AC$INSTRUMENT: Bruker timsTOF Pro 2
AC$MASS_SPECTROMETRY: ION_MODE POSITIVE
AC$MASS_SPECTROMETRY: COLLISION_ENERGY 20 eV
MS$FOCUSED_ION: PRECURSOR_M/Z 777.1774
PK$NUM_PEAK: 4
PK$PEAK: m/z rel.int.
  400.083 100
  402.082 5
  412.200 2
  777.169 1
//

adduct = [2M+Na]+
formula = C18H19NO6S
fragments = 400.083 C18H19NNaO6S+
rdbe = 10
